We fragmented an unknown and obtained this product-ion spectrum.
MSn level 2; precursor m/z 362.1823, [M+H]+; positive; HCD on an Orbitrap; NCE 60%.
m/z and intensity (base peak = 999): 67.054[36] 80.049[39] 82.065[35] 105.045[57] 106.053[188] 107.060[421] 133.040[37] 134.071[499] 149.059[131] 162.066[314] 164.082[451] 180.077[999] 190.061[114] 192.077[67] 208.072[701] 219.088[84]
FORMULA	C17H23N5O4
GROUPS	amide, carbamate, pyridine, piperidine, pyrazole
SMILES	CCOC(=O)NC1CCN(C(=O)c2cc(C)nc3c2c(=O)[nH]n3C)CC1
